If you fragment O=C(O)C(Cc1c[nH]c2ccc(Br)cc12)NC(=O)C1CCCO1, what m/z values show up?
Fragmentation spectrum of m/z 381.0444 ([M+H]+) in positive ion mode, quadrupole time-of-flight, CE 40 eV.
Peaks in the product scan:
71.051:24 143.074:19 158.085:68 169.054:17 187.063:28 207.977:61 209.991:12 223.971:95 237.003:100 265.982:72
CCS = 173.3
